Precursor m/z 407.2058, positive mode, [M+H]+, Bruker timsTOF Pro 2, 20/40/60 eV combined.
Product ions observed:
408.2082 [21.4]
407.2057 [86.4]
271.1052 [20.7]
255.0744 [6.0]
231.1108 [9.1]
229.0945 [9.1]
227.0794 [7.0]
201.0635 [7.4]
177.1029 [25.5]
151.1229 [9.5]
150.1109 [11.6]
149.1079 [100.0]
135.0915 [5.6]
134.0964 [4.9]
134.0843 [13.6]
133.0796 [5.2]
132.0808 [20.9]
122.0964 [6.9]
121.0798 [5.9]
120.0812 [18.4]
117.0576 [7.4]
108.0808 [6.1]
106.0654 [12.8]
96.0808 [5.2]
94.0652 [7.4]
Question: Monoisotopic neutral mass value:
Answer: 406.1980
Question: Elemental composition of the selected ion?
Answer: C21H26F3N4O+
Question: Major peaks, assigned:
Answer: 271.1052 C13H14F3N2O+, 177.1029 C10H13N2O+, 149.1079 C9H13N2+, 132.0808 C9H10N+, 120.0812 C8H10N+
Question: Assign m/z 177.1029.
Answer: C10H13N2O+
Question: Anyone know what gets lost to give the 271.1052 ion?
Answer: C8H12N2
Question: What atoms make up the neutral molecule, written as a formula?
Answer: C21H25F3N4O
Question: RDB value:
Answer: 10
Question: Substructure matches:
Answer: amide, tertiary amine, aniline nitrogen, benzene ring, pyrrolidine, trifluoromethyl
Question: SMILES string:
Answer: CC1c2cccn2CCN1CC(=O)Nc1cc(C(F)(F)F)ccc1N1CCCC1
